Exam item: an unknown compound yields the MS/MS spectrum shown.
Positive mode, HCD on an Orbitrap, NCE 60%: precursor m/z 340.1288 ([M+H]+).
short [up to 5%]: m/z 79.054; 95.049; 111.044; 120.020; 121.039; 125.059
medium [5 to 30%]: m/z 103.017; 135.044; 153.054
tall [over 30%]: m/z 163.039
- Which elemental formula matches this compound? C18H17N3O4
- Annotated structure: COC(=O)c1ccc(C(=O)NCC(c2ccco2)n2cccn2)cc1
